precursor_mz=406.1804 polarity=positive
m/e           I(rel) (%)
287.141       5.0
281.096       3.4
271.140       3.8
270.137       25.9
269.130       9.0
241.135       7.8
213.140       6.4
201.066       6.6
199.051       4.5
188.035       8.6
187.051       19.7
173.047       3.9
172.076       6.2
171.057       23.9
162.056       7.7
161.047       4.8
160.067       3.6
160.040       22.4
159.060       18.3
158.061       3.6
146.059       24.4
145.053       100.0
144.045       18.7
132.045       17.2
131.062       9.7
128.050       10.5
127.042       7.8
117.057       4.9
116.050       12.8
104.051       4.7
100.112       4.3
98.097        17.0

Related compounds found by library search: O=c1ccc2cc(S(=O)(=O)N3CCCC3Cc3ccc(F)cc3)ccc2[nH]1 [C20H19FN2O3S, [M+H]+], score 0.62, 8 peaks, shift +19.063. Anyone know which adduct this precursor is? [M+H]+. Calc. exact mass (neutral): 405.1722. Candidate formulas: C20H25ClFN5O (-0.1 ppm), C19H25FN5O2P (+0.3 ppm), C20H27N3O4S (+2.2 ppm), C12H23N9O7 (+2.7 ppm); 113 CHNOPSFCl formulas within 10 ppm. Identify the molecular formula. C20H27N3O4S. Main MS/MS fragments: 270.137 C16H18N2O2+, 171.057 C10H7N2O+, 145.053 C9H7NO+. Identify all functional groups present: amide, sulfonamide, benzene ring, pyridine. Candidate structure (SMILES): CCN(CC)S(=O)(=O)c1ccc2nc(O)cc(C(=O)N3CCCCCC3)c2c1. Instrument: Bruker timsTOF Pro 2. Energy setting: 60 eV. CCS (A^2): 197.6.
